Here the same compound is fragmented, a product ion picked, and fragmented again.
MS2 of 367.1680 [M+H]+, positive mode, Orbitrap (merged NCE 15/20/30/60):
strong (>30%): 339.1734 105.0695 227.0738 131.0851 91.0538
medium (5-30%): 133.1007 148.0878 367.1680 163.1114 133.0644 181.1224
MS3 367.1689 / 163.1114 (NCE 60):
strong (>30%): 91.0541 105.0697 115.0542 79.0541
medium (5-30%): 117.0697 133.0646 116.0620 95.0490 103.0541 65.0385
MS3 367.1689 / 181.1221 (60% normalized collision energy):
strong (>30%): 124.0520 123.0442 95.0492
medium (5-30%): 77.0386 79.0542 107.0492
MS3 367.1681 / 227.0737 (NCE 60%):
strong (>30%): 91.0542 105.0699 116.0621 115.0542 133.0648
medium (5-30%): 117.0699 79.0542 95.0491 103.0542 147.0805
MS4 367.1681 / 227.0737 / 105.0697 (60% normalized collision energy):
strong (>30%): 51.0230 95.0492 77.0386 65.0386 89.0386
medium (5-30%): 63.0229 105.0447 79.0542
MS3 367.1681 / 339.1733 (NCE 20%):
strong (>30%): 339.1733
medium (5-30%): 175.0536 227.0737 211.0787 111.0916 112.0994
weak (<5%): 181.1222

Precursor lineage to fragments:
C18H27N2O4S+, minus C7H12N2O3S gives C11H15O+
C18H27N2O4S+, minus C7H12N2O gives C11H15O3S+, minus C3H6O3S gives C8H9+
C18H27N2O4S+, minus CO gives C17H27N2O3S+
What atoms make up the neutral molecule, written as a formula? C18H26N2O4S. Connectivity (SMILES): COc1cc(C)c(S(=O)(=O)N2CCN(C3CC3)C(=O)C2)cc1C(C)C.
